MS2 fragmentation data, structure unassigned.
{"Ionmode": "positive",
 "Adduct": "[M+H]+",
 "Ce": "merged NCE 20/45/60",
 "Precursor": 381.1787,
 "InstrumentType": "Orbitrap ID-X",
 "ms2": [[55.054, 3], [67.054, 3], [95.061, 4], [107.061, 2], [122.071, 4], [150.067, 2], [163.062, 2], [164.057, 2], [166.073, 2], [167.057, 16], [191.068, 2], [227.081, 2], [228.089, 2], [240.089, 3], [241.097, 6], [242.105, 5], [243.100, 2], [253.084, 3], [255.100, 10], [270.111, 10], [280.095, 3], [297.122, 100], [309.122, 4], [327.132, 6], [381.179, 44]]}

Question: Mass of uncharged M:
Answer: 380.1709
Question: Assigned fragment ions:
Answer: 309.122 C14H13N8O+; 297.122 C13H13N8O+; 55.054 C4H7+
Question: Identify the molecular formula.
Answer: C18H20N8O2
Question: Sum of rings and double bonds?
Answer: 13
Question: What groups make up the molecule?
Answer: aniline nitrogen; pyridine; imidazole; pyrimidine
Question: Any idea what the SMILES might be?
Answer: C1COCCC1n1c(=O)n(C)c2cnc(Nc3cn4ncnc4cc3C)nc21
